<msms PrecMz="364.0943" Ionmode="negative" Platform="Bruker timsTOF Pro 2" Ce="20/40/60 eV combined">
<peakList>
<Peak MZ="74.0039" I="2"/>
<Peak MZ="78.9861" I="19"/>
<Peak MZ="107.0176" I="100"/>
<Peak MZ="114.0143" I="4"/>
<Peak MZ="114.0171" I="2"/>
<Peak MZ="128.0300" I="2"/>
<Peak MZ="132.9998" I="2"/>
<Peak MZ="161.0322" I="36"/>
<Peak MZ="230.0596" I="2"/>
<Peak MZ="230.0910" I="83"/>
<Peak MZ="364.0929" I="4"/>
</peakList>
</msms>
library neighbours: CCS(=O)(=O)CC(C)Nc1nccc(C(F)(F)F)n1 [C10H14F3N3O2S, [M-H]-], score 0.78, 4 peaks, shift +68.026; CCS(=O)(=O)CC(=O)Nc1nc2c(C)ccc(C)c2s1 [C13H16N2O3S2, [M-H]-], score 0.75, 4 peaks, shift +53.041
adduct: [M-H]-
formula: C14H18F3N3O3S
precursor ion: C14H17F3N3O3S-
name: 2-methanesulfonyl-1-{4-[5-(trifluoromethyl)pyridin-2-yl]piperazin-1-yl}propan-1-one
smiles: CC(C(=O)N1CCN(c2ccc(C(F)(F)F)cn2)CC1)S(C)(=O)=O
